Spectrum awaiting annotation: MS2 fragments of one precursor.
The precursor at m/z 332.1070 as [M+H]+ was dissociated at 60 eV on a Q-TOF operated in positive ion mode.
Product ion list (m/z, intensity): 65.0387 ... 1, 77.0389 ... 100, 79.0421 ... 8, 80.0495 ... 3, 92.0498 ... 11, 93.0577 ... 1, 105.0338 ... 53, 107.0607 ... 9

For [M+H]+ the neutral molecule weighs 332.1070 - 1.0073 = 331.0997.
67 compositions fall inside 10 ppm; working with C16H17N3O3S (+2.0 ppm; RDBE 10).
Taking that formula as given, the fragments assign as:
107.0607 C6H7N2+, loss of C10H11NO3S
105.0338 C7H5O+, loss of C9H13N3O2S; benzoyl
92.0498 C6H6N+, loss of C10H12N2O3S
80.0495 C5H6N+, loss of C11H12N2O3S
79.0421 C5H5N+, loss of C11H13N2O3S
77.0389 C6H5+, loss of C10H13N3O3S; phenyl
Interpreted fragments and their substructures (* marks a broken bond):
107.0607 *NCc1cccnc1
105.0338 *C(=O)c1ccccc1
92.0498 *Cc1cccnc1
80.0495 *c1cccnc1
Note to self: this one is O=C(c1ccccc1)N1CC(S(=O)(=O)NCc2cccnc2)C1, C16H17N3O3S.
